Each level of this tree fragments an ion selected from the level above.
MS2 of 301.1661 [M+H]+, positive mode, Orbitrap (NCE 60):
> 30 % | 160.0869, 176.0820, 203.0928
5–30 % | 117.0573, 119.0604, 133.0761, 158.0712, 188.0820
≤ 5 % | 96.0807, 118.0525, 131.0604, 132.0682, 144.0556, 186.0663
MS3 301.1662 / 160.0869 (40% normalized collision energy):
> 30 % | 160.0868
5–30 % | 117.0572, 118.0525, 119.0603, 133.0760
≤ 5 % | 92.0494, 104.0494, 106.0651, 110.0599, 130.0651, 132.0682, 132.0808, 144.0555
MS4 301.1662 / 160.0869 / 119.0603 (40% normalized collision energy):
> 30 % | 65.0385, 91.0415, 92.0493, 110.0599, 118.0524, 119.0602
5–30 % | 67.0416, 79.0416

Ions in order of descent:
C16H21N4O2+, minus C7H11NO2 gives C9H10N3+, minus C2H3N gives C7H7N2+
Which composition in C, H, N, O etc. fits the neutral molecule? C16H20N4O2. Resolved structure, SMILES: Cn1cc(-c2cncc(C(=O)NC3CCC(O)CC3)c2)cn1.
